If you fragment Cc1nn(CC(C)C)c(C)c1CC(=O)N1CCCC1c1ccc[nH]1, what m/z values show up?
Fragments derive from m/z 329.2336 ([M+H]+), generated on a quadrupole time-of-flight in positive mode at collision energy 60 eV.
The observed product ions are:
68.0496 <0.071> [C4H6N+]
70.0652 <0.066> [C4H8N+]
77.0384 <0.074> [C6H5+]
80.0494 <0.130> [C5H6N+]
82.0651 <0.024> [C5H8N+]
91.0541 <0.083> [C7H7+]
92.0513 <0.032> [C6H6N+]
93.0699 <0.085> [C7H9+]
103.0545 <0.094> [C8H7+]
105.0576 <0.035> [C7H7N+]
109.0763 <1.000> [C6H9N2+]
118.0655 <0.053> [C8H8N+]
120.0812 <0.170> [C8H10N+]
137.0713 <0.078> [C7H9N2O+]
165.1390 <0.061> [C10H17N2+]
